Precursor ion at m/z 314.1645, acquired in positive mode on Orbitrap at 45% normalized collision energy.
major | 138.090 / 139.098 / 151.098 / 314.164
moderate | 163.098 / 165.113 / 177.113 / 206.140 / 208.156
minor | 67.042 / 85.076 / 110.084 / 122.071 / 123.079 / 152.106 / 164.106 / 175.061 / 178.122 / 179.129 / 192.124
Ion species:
[M+H]+
Assign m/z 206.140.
C10H16N5+
The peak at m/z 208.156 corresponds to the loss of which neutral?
C3H6O2S
Provide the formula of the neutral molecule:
C13H23N5O2S
Which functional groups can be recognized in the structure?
sulfonamide; piperazine
Give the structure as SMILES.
CCCS(=O)(=O)N1CCN(c2cc(N(C)C)cnn2)CC1
